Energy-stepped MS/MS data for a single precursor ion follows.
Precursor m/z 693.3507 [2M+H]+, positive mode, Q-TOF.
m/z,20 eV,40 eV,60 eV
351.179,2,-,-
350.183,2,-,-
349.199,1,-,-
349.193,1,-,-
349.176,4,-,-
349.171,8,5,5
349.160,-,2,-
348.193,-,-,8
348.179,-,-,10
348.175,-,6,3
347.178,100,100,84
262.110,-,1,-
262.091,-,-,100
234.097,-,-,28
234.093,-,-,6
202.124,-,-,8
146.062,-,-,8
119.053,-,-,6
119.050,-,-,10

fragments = 262.091 C14H16NO2S+, 119.050 C8H7O+
formula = C19H26N2O2S
smiles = O=C1NCCCCC1SCc1cccc(C(=O)N2CCCCC2)c1
